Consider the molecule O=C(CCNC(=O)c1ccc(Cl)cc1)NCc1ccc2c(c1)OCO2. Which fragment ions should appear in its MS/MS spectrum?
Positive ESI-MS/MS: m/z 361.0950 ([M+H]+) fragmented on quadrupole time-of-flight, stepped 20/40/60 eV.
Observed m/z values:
#mz | rel. int. | assignment
77.0385 | 7 | C6H5+
79.0542 | 3 | C6H7+
105.0335 | 3 | C7H5O+
135.0445 | 100 | C8H7O2+
138.9949 | 7 | C7H4ClO+
210.0323 | 3 | C10H9ClNO2+
